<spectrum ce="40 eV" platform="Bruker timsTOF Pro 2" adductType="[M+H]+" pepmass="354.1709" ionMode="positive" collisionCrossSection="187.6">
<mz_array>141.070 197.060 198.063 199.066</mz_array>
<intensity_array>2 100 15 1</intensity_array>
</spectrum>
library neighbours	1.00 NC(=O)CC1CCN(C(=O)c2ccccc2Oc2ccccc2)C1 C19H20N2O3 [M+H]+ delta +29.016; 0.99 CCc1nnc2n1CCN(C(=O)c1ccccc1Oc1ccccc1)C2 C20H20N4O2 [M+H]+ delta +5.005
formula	C21H23NO4
smiles	CCOC(=O)C1CCN(C(=O)c2ccccc2Oc2ccccc2)CC1
